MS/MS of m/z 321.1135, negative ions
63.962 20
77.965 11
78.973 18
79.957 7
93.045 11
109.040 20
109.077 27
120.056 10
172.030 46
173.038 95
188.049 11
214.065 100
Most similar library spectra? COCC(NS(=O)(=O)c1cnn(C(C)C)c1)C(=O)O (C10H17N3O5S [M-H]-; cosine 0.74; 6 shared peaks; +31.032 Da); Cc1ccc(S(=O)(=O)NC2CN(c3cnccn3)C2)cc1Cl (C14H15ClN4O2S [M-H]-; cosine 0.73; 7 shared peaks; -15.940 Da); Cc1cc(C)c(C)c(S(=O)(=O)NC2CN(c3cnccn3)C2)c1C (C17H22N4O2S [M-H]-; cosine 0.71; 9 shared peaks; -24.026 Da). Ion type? [M-H]-. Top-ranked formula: C13H18N6O2S. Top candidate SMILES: Cc1nn(C)c(C)c1S(=O)(=O)NC1CN(c2cnccn2)C1. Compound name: 1,3,5-trimethyl-N-[1-(pyrazin-2-yl)azetidin-3-yl]-1H-pyrazole-4-sulfonamide. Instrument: Orbitrap ID-X. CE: 60% (normalized).
